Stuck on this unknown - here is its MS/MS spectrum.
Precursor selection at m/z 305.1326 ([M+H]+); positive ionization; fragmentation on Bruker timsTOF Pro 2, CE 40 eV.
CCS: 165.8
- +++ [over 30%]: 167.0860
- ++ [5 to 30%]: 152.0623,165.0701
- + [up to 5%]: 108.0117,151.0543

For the [M+H]+ case the neutral comes to 305.1326 - 1.0073 = 304.1253 Da.
Formula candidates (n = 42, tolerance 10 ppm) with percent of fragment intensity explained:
C14H14F2N6 +1.7 ppm, 100%
C11H15F3N6O -2.0 ppm, 100%
C16H20N2O2S +2.5 ppm, 100%
C17H21O3P +8.2 ppm, 100%
C14H14F2N6 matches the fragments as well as C16H20N2O2S; still, the formula is C16H20N2O2S (+2.5 ppm, RDBE 8).
MS2 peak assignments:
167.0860 C13H11+, loss of C3H10N2O2S
165.0701 C13H9+, loss of C3H12N2O2S
152.0623 C12H8+, loss of C4H13N2O2S
108.0117 C2H6NO2S+, loss of C14H15N
Possible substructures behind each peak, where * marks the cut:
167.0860 *Cc1cccc(-c2ccccc2)c1
165.0701 *Cc1cccc(-c2ccccc2)c1
152.0623 *c1cccc(-c2ccccc2)c1
108.0117 *S(=O)(=O)N(C)C
Thus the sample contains [({[1,1'-biphenyl]-3-yl}methyl)(methyl)sulfamoyl]dimethylamine (C16H20N2O2S), drawn as CN(C)S(=O)(=O)N(C)Cc1cccc(-c2ccccc2)c1.
